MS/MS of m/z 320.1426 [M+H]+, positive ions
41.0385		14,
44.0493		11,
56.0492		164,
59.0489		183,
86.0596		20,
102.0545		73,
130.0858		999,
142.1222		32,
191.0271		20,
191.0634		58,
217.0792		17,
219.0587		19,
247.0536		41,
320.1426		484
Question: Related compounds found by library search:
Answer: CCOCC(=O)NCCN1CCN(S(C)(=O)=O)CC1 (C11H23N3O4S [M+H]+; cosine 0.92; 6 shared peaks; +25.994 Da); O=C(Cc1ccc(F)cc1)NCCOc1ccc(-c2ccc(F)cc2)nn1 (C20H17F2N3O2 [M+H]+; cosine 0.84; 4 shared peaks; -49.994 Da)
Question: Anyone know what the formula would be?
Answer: C16H21N3O2S
Question: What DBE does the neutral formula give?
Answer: 8
Question: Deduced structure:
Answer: CCOCC(=O)NCCn1nc(-c2cccs2)cc1C1CC1
Question: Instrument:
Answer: Orbitrap ID-X
Question: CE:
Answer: merged NCE 20/30/60
